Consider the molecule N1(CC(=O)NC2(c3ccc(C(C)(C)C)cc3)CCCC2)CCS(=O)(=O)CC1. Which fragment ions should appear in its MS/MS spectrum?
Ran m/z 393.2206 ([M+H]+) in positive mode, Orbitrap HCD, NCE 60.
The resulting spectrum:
57.0696	100
67.0540	4
91.0540	4
105.0696	6
119.0854	7
132.0932	5
145.1011	5
147.1167	100
148.0425	56
201.1641	13
